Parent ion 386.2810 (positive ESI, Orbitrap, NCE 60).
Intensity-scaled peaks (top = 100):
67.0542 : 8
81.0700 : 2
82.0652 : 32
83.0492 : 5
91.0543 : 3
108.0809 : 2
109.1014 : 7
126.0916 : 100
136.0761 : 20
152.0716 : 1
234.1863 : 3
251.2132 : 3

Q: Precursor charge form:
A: [M+H]+
Q: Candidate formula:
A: C23H35N3O2
Q: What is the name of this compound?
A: N-[2-(CYCLOHEX-1-EN-1-YL)ETHYL]-2-[1-(3,4,5-TRIMETHYL-1H-PYRROLE-2-CARBONYL)PIPERIDIN-4-YL]ACETAMIDE
Q: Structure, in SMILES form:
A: Cc1[nH]c(C(=O)N2CCC(CC(=O)NCCC3=CCCCC3)CC2)c(C)c1C
